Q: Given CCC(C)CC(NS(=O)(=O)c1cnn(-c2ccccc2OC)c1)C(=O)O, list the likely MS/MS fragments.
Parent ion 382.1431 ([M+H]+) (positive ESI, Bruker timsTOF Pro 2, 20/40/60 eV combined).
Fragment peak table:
100.113 72 C6H14N+
115.055 37
120.045 34
134.061 85
173.072 47 C10H9N2O+
237.034 70 C10H9N2O3S+
336.138 61 C16H22N3O3S+
382.144 100 C17H24N3O5S+
CCS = 194.5
